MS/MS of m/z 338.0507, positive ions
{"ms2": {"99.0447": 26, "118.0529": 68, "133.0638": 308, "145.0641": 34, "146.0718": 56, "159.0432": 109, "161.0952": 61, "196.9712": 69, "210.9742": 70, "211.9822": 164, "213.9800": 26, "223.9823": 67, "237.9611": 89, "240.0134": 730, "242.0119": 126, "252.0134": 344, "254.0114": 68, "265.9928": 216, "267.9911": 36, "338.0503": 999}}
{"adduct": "[M+H]+", "formula": "C14H16BrN3O2", "fragments": "265.9928 C10H9BrN3O+, 252.0134 C10H11BrN3+, 240.0134 C9H11BrN3+", "smiles": "CCn1c(NC(=O)C2CCOC2)nc2ccc(Br)cc21", "instrument": "Bruker timsTOF Pro 2", "collision_energy": "20/40/60 eV combined", "ccs": "169.0"}
